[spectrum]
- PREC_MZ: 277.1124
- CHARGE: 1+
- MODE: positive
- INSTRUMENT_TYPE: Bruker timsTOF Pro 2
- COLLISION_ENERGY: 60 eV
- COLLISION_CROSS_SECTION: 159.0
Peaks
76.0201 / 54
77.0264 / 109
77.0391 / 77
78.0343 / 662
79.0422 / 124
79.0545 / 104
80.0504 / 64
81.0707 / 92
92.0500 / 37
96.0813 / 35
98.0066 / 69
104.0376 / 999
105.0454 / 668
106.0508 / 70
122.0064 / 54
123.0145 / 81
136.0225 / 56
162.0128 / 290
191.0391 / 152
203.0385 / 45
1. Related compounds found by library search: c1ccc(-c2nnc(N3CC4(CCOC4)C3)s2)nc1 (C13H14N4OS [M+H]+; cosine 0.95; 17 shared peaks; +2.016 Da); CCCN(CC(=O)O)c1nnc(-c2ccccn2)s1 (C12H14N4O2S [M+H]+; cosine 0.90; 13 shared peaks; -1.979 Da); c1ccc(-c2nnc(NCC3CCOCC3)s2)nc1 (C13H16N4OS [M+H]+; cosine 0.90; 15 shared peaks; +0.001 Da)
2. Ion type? [M+H]+
3. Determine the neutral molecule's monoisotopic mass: 276.1045
4. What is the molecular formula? C13H16N4OS
5. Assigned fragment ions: 191.0391 C8H7N4S+; 162.0128 C7H4N3S+; 81.0707 C6H9+; 79.0545 C6H7+; 79.0422 C5H5N+; 78.0343 C5H4N+; 77.0391 C6H5+; 77.0264 C5H3N+
6. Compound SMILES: OCC1CCCN(c2nnc(-c3ccccn3)s2)C1
